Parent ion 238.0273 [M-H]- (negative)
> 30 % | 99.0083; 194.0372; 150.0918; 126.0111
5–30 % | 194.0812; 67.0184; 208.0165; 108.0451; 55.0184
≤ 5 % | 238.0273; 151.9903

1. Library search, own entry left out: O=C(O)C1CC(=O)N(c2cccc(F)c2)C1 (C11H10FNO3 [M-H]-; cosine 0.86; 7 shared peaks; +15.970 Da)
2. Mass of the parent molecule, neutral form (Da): 239.0349
3. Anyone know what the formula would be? C11H10ClNO3
4. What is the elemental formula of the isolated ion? C11H9ClNO3-
5. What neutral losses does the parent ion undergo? CH2O (formaldehyde) to 208.0165; CO2 (carbon dioxide) to 194.0372
6. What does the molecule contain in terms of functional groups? carboxylic acid; lactam; benzene ring; aryl chloride
7. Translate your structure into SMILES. c1cc(Cl)cc(N2CC(C(=O)O)CC2=O)c1
8. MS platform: Orbitrap ID-X
9. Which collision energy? NCE 30%
